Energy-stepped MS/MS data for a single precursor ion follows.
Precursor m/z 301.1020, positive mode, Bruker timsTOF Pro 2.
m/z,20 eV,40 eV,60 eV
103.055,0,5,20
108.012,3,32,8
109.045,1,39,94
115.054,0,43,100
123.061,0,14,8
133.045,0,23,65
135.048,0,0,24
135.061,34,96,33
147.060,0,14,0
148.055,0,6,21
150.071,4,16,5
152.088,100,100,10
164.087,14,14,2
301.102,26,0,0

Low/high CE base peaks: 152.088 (C9H11FN+) / 115.054 (C9H7+).
Which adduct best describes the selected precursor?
[M+H]+
Can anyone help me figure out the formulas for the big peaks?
164.087 C10H11FN+; 152.088 C9H11FN+; 150.071 C9H9FN+; 148.055 C9H7FN+; 135.061 C9H8F+; 133.045 C9H6F+; 123.061 C8H8F+; 115.054 C9H7+
What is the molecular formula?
C13H17FN2O3S
Structure, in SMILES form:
CN(C)S(=O)(=O)CC(=O)NC1CC1c1cccc(F)c1
